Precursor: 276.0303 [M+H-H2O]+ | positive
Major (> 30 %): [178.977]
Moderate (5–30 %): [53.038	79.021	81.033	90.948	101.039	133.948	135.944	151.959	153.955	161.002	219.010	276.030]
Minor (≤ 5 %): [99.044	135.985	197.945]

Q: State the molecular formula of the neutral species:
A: C11H10F3NO3S
Q: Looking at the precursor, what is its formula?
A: C11H9F3NO2S+
Q: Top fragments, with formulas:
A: 178.977 C6H2F3OS+; 135.985 C6H2NOS+; 99.044 C5H7O2+; 81.033 C5H5O+; 53.038 C4H5+
Q: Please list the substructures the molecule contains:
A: carboxylic acid, amide, thiophene, trifluoromethyl
Q: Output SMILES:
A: O=C(NCC1(C(=O)O)CC1)c1cscc1C(F)(F)F
Q: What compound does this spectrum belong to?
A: 1-({[4-(trifluoromethyl)thiophen-3-yl]formamido}methyl)cyclopropane-1-carboxylic acid
Q: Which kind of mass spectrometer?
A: Orbitrap ID-X
Q: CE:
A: NCE 30%
